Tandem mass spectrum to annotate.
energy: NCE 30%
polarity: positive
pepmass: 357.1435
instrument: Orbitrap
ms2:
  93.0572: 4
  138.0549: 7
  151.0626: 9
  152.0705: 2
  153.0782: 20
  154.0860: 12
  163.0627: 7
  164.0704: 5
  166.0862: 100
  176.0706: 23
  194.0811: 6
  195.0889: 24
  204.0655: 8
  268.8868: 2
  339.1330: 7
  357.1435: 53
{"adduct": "[M+H]+", "neutral_mass": "356.1372", "precursor_ion": "C19H21N2O5+", "formula": "C19H20N2O5", "smiles": "c1cc(OC)cc(OC)c1NC(=O)COc1cccc2c1CCNC2=O"}
